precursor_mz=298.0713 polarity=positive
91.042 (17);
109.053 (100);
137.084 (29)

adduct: [M+H]+
formula: C14H13F2NO2S
precursor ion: C14H14F2NO2S+
fragments: 137.084 C8H11NO+, 109.053 C6H7NO+, 91.042 C6H5N+
smiles: CCOc1cccc(CS(=O)c2cc(F)ccc2F)n1
name: 2-[(2,5-difluorobenzenesulfinyl)methyl]-6-ethoxypyridine
instrument: Bruker timsTOF Pro 2
collision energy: 40 eV
ccs: 156.3
